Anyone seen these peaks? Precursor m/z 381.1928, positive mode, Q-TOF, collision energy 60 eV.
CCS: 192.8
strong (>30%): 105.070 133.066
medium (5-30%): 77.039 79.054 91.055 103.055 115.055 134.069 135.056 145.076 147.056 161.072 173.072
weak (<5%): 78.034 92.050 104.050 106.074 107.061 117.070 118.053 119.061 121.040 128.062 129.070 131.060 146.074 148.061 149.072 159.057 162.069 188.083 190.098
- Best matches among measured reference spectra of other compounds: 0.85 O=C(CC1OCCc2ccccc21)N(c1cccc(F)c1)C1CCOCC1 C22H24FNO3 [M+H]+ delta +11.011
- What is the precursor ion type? [M+H]+
- Which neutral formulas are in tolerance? C15H29ClF4N2O2 (+0.4 ppm), C21H24N4O3 (+1.8 ppm), C26H24N2O (-8.8 ppm); 68 CHNOPSFCl formulas within 10 ppm
- Provide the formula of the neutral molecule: C21H24N4O3
- Give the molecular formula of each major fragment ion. 147.056 C8H7N2O+, 133.066 C9H9O+, 105.070 C8H9+
- Diagnostic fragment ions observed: 91.055 = benzyl/tropylium; 77.039 = phenyl
- Inferred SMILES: NC(=O)c1cccnc1N1CCN(C(=O)CC2OCCc3ccccc32)CC1
